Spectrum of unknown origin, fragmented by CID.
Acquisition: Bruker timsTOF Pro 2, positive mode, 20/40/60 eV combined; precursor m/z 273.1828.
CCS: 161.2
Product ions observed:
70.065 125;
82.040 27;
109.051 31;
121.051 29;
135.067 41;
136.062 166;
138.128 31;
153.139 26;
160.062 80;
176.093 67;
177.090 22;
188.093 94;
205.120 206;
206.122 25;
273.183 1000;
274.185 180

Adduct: [M+H]+
Formula: C14H20N6
Groups: tertiary amine, pyrrolidine
Smiles: n1ncn2ccnc(NC3CCN(C4CCCC4)C3)c12
